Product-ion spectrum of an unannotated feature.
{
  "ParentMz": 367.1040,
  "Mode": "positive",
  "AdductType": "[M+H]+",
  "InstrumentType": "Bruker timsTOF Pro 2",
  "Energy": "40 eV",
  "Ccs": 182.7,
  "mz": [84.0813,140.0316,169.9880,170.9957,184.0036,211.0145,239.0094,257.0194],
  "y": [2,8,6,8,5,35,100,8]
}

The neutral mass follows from [M+H]+ as 367.1040 - 1.0073 = 366.0967 Da.
140 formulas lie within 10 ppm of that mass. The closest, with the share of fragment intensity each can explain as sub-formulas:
C9H16F2N10S2 -0.5 ppm, 100%
C11H14N10O3S -1.0 ppm, 100%
C16H16F2N4O2S +1.4 ppm, 100%
Coverage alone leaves C16H16F2N4O2S and C9H16F2N10S2 tied. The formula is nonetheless C16H16F2N4O2S (+1.4 ppm, RDBE 10).
Which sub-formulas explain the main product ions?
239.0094 C10H5F2N2OS+, loss of C6H12N2O
211.0145 C9H5F2N2S+, loss of C7H12N2O2
Which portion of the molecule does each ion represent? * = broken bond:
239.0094 *C(=O)c1csc(Nc2cc(F)cc(F)c2)n1
211.0145 *c1csc(Nc2cc(F)cc(F)c2)n1
Structure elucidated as CCN(C(=O)c1csc(Nc2cc(F)cc(F)c2)n1)C1CCNC1=O; its formula is C16H16F2N4O2S.
